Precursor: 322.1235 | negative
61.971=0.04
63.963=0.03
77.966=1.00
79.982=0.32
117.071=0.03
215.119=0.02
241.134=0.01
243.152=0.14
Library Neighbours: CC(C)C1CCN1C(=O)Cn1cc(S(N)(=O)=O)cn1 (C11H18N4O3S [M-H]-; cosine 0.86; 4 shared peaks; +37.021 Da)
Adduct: [M-H]-
Candidate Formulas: C15H21N3O3S (+1.3 ppm), C16H14FN7 (+4.0 ppm), C11H23ClN5O2P (+9.2 ppm); 42 CHNOPSFCl formulas within 10 ppm
Formula: C15H21N3O3S
Smiles: NS(=O)(=O)N1CCCC1C(=O)NCC1(c2ccccc2)CC1
Instrument: Bruker timsTOF Pro 2
Collision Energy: 40 eV
Ccs: 174.2
